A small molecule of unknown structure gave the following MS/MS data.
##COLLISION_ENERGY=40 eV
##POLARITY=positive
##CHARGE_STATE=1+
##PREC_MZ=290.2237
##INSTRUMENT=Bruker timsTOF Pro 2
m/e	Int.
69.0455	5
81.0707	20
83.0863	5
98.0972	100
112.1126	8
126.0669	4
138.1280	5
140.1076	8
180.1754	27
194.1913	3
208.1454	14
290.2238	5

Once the [M+H]+ adduct is accounted for, M = 290.2237 - 1.0073 = 289.2164 Da.
Within 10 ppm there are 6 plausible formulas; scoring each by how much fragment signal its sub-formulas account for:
C14H28FN3O2 -0.5 ppm, 76%
C15H32NO2P -2.2 ppm, 76%
C17H27N3O +3.5 ppm, 85%
C14H31N3OS -8.2 ppm, 76%
Record: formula C17H27N3O; mass accuracy +3.5 ppm; RDBE 6; chosen by fragment support.
Interpretation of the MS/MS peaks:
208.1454 C11H18N3O+, loss of C6H10
180.1754 C12H22N+, loss of C5H6N2O
140.1076 C8H14NO+, loss of C9H14N2
138.1280 C9H16N+, loss of C8H12N2O
112.1126 C7H14N+, loss of C10H14N2O
98.0972 C6H12N+, loss of C11H16N2O
83.0863 C6H11+, loss of C11H17N3O
81.0707 C6H9+, loss of C11H19N3O
69.0455 C3H5N2+, loss of C14H23NO
Compound: N,N-dicyclohexyl-2-(1H-imidazol-1-yl)acetamide. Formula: C17H27N3O. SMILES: C1CCCC(N(C(=O)Cn2ccnc2)C2CCCCC2)C1.
